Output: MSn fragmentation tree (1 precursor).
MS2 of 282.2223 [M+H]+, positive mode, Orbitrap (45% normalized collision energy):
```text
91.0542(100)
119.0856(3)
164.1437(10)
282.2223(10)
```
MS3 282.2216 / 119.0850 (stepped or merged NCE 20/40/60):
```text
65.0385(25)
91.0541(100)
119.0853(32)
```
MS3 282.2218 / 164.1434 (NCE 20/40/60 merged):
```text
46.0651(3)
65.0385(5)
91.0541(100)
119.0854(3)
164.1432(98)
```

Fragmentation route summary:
C20H28N+, minus C11H17N gives C9H11+
C20H28N+, minus C9H10 gives C11H18N+
Give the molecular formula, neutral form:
C20H27N
Assign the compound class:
Benzenoids > Benzene and substituted derivatives > Phenylpropylamines
Any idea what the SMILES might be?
CCN(CCCc1ccccc1)CCCc1ccccc1
Proper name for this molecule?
Alverine
